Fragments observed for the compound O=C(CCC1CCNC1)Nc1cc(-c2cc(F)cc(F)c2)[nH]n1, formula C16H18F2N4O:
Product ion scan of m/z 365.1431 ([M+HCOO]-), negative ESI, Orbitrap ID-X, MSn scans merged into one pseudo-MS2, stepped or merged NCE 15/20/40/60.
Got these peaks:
peaks = [(194.054,100,"C9H6F2N3-"),(319.137,70,"C16H17F2N4O-"),(139.037,3),(119.030,3),(99.024,2)]
